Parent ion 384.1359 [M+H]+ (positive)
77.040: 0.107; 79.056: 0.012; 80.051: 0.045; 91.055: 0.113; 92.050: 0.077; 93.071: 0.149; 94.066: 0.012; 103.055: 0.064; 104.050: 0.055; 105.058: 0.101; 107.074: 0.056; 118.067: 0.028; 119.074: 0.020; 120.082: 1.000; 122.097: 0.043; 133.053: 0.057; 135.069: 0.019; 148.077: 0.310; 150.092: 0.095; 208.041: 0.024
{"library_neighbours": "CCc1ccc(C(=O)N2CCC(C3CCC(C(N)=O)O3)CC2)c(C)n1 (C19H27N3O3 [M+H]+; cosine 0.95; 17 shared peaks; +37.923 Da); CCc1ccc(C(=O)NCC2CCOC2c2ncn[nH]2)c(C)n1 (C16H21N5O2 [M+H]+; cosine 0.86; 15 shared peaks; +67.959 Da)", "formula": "C18H20F3N3OS", "rdbe": "9", "groups": "amide; pyridine; piperidine; thiazole; trifluoromethyl", "smiles": "CCc1ccc(C(=O)N2CCCC(c3nc(C(F)(F)F)cs3)C2)c(C)n1", "instrument": "Bruker timsTOF Pro 2", "collision_energy": "60 eV", "ccs": "179.5"}
